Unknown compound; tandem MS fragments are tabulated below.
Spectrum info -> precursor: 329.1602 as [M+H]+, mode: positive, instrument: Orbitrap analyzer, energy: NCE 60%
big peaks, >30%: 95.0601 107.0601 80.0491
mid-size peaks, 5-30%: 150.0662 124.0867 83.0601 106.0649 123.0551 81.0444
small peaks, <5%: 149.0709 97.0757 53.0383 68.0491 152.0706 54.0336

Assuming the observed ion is [M+H]+, M is 329.1602 - 1.0073 = 328.1529 Da.
Accurate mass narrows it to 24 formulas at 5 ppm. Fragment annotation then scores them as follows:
C12H21ClN8O +0.7 ppm, 100%
C11H21N8O2P +1.3 ppm, 100%
C17H20N4O3 -1.9 ppm, 100%
C10H17FN10O2 +2.8 ppm, 100%
Tie-break: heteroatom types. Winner C17H20N4O3 (-1.9 ppm, RDBE 10); runner-up C12H21ClN8O needs more element kinds.
Which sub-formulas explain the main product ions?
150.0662 C7H8N3O+, loss of C10H13NO2
149.0709 C8H9N2O+, loss of C9H12N2O2
124.0867 C6H10N3+, loss of C11H11NO3
107.0601 C6H7N2+, loss of C11H14N2O3
106.0649 C7H8N+, loss of C10H13N3O3
95.0601 C5H7N2+, loss of C12H14N2O3
83.0601 C4H7N2+, loss of C13H14N2O3
81.0444 C4H5N2+, loss of C13H16N2O3
80.0491 C5H6N+, loss of C12H15N3O3
Final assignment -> ETHYL 2-[4-({1H,4H,5H,6H,7H-IMIDAZO[4,5-C]PYRIDINE-5-CARBONYL}AMINO)PHENYL]ACETATE, C17H20N4O3, N(C(=O)N1CCc2nc[nH]c2C1)c1ccc(CC(=O)OCC)cc1
